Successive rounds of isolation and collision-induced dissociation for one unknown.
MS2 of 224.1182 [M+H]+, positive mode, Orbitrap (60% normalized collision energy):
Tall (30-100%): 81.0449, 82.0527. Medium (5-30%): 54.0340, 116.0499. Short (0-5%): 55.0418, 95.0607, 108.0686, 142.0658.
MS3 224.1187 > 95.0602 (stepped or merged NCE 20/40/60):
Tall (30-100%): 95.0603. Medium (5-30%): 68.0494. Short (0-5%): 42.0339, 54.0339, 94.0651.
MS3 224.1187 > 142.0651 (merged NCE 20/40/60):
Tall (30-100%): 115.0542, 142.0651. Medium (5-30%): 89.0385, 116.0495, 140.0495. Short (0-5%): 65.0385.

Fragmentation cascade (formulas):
C14H14N3+ -(C9H7N)-> C5H7N2+
C14H14N3+ -(C4H6N2)-> C10H8N+
Q: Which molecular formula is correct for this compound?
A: C14H13N3
Q: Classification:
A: Organoheterocyclic compounds / Imidazopyridines
Q: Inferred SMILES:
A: N#Cc1ccc(C2CCCc3cncn32)cc1
Q: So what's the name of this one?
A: Fadrozole
